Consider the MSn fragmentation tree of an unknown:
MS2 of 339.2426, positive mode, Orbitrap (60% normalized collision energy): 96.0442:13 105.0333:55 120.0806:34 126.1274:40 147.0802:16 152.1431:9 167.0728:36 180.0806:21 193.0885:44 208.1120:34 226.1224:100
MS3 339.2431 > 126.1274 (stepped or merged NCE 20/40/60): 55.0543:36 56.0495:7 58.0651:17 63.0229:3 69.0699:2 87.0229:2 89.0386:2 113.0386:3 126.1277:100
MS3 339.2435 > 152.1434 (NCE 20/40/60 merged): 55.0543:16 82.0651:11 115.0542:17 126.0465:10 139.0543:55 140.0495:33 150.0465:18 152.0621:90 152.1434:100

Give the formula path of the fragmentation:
C22H31N2O+ -(C14H15NO)-> C8H16N+
C22H31N2O+ -(C12H13NO)-> C10H18N+
{"adduct": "[M+H]+", "formula": "C22H30N2O", "class": "Phenylbutylamines", "smiles": "CC1CCCC(C)N1CCCC(O)(c1ccccc1)c1ccccn1", "name": "Pirmenol"}
